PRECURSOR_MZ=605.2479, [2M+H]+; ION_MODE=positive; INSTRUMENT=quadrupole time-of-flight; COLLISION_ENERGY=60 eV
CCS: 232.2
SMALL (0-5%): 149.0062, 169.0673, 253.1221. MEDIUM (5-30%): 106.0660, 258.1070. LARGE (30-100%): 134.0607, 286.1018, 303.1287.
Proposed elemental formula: C15H18N4OS. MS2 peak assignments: 303.1287 C15H19N4OS+, 286.1018 C15H16N3OS+, 258.1070 C14H16N3S+, 134.0607 C8H8NO+, 106.0660 C7H8N+. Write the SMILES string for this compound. NC(=O)c1ccc(CSc2nnc3n2CCCCC3)cc1.
